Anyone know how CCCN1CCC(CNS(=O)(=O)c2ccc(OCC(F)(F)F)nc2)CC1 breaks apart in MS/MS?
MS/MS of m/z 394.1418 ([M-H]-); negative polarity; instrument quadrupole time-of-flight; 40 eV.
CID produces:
394.1406, int 100 [C16H23F3N3O3S-] | 268.0769, int 46 [C11H14N3O3S-] | 239.9968, int 8 [C7H5F3NO3S-] |
185.0036, int 27 | 176.0334, int 4 [C7H5F3NO-] | 156.9871, int 6 |
121.0408, int 9 | 93.0219, int 4 [C5H3NO-]
